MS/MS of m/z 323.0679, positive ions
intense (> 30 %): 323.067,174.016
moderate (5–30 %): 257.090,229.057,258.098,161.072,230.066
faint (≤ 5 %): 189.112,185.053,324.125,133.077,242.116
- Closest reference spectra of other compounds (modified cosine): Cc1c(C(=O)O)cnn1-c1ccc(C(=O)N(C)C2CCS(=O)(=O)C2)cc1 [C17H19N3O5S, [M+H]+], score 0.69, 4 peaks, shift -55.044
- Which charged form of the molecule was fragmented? [M+H]+
- Neutral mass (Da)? 322.0599
- Predicted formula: C12H13F3N2O3S
- Calc. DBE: 6
- Enter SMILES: CN(C(=O)c1ccncc1C(F)(F)F)C1CCS(=O)(=O)C1
- Instrument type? Bruker timsTOF Pro 2
- CE: 20 eV
- Collision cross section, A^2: 162.7
